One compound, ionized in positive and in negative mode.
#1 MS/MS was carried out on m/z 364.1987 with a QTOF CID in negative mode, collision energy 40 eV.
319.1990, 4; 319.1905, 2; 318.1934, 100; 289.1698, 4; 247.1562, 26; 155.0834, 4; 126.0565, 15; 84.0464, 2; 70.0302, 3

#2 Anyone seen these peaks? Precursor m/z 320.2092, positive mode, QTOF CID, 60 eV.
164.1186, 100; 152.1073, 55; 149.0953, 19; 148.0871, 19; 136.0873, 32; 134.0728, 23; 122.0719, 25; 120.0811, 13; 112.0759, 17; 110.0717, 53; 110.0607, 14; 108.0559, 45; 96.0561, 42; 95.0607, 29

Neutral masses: 319.2005 from 364.1987 as [M+HCOO]-, 319.2019 from 320.2092 as [M+H]+.
formula: C16H25N5O2
fragments: from the [M+H]+ precursor, 164.1186 C9H14N3+; 152.1073 C9H14NO+; 110.0717 C5H8N3+; 108.0559 C5H6N3+; 96.0561 C4H6N3+
smiles: Cn1nccc1N1CCCC(NC(=O)C2(C)CCC(=O)NC2)C1
